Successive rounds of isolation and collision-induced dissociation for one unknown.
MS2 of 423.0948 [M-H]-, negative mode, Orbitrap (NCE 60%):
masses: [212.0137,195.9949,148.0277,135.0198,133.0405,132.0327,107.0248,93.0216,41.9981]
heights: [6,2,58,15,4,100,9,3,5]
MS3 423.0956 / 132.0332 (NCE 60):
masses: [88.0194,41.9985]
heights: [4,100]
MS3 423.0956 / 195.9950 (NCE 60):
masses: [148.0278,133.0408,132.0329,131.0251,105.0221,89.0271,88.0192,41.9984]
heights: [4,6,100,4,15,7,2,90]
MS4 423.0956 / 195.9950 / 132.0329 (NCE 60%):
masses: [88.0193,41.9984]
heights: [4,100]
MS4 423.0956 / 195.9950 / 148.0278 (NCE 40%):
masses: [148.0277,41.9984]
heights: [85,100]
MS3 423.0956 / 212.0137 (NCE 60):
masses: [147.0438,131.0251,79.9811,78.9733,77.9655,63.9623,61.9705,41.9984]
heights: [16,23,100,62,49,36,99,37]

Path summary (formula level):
C18H17F2N4O4S-, minus C11H13F2N2O3S gives C7H4N2O-
C18H17F2N4O4S-, minus C11H13F2N2O gives C7H4N2O3S-, minus O2S gives C7H4N2O-
C18H17F2N4O4S-, minus C11H13F2N2O gives C7H4N2O3S-, minus OS gives C7H4N2O2-
C18H17F2N4O4S-, minus C11H11F2NO gives C7H6N3O3S-
FORMULA	C18H18F2N4O4S
SMILES	O=c1[nH]c2ccc(S(=O)(=O)N3CCN(c4ccccc4OC(F)F)CC3)cc2[nH]1
